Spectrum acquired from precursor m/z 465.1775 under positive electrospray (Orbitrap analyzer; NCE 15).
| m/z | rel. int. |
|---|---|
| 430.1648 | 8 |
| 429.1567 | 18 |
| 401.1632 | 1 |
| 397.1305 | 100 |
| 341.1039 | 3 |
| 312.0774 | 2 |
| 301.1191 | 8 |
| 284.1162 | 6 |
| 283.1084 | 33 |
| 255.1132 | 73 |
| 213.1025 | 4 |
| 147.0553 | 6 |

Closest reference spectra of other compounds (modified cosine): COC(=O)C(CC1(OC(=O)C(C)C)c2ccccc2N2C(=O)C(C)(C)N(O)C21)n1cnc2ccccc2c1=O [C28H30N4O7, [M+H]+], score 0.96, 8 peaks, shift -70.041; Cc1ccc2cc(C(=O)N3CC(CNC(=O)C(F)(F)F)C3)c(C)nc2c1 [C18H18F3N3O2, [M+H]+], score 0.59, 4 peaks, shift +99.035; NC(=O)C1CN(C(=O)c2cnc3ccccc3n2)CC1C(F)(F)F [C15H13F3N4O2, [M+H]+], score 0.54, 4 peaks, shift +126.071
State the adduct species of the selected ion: [M+H]+
Possible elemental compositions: C17H30F2O12 (-0.7 ppm), C24H27ClF6 (-0.7 ppm), C19H33ClF3O5P (-0.9 ppm), C24H24N4O6 (+1.4 ppm), C11H27Cl2F5N10 (-3.3 ppm); 135 CHNOPSFCl formulas within 5 ppm
Empirical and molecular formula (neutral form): C24H24N4O6
What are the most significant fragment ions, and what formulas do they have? 430.1648 C24H22N4O4+; 429.1567 C24H21N4O4+; 397.1305 C23H17N4O3+; 301.1191 C16H17N2O4+; 283.1084 C16H15N2O3+; 255.1132 C15H15N2O2+; 213.1025 C13H13N2O+; 147.0553 C8H7N2O+
Which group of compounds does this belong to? Organic acids and derivatives > Carboxylic acids and derivatives > Amino acids, peptides, and analogues
Best-matching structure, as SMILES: c12ccccc1ncn(C(CC1(O)c3ccccc3N3C(=O)C(C)(C)N(O)C31)C(=O)OC)c2=O
So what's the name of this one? Tryptoquivaline R
